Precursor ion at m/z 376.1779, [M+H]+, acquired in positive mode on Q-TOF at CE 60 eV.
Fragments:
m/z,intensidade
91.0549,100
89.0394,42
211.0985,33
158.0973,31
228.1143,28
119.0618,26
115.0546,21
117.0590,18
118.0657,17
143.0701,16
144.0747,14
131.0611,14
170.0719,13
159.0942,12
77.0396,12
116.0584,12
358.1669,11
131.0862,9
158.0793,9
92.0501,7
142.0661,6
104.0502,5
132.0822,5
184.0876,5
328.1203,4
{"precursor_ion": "C21H22N5O2+", "fragments": "228.1143 C13H14N3O+; 211.0985 C12H11N4+; 119.0618 C7H7N2+; 91.0549 C7H7+; 89.0394 C7H5+", "diagnostic_ions": "91.0549 = benzyl/tropylium; 77.0396 = phenyl", "formula": "C21H21N5O2", "rdbe": "14", "groups": "amide, lactam, benzene ring", "smiles": "Cc1nc(C(=O)Nc2cccc3c2C(=O)NC3)nn1-c1ccccc1C(C)C"}
